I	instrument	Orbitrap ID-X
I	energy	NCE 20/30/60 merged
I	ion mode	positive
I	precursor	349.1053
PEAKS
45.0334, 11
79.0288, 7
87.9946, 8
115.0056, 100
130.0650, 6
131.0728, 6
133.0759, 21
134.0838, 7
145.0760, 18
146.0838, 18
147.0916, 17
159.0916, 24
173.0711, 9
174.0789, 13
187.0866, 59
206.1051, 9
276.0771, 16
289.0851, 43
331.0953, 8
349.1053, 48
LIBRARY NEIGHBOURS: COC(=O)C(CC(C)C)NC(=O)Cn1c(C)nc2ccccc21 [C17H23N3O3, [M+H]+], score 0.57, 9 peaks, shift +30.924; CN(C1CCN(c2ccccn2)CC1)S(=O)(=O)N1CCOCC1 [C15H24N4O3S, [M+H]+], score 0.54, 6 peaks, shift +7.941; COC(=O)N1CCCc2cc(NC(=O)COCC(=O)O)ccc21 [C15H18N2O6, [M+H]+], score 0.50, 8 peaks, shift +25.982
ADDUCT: [M+H]+
CANDIDATE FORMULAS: C12H15F3N6OS (0.0 ppm), C16H17ClN4O3 (-2.6 ppm), C13H20N2O7S (-3.2 ppm), C9H17ClN10OS (-4.5 ppm); 55 CHNOPSFCl formulas within 5 ppm
FORMULA: C16H17ClN4O3
PRECURSOR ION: C16H18ClN4O3+
FRAGMENTS: 289.0851 C14H14ClN4O+, 187.0866 C11H11N2O+, 159.0916 C10H11N2+, 147.0916 C9H11N2+, 146.0838 C9H10N2+, 145.0760 C9H9N2+, 133.0759 C8H9N2+, 115.0056 C4H4ClN2+
SMILES: c12ccc(NC(=O)Cn3cc(Cl)cn3)cc1CCN2C(=O)COC
